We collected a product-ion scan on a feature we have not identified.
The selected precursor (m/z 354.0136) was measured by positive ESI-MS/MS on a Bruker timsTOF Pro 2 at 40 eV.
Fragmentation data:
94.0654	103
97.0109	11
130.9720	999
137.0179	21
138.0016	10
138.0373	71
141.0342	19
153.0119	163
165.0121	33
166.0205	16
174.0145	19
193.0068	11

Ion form [M+H]+; neutral M computed as 354.0136 - 1.0073 = 353.0063.
Taking C14H12ClN3O2S2 from the 126 candidates at 10 ppm (+1.1 ppm error, RDBE 10).
Going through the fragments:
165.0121 C7H5N2OS+, loss of C7H8ClNOS
153.0119 C6H5N2OS+, loss of C8H8ClNOS
138.0373 C7H8NS+, loss of C7H5ClN2O2S
130.9720 C5H4ClS+, loss of C9H9N3O2S
Candidate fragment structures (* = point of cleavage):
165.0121 *Cn1cnc2ccsc2c1=O
153.0119 *n1cnc2ccsc2c1=O
130.9720 *Cc1ccc(Cl)s1
Correct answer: CN(Cc1ccc(Cl)s1)C(=O)Cn1cnc2ccsc2c1=O with formula C14H12ClN3O2S2
Isomeric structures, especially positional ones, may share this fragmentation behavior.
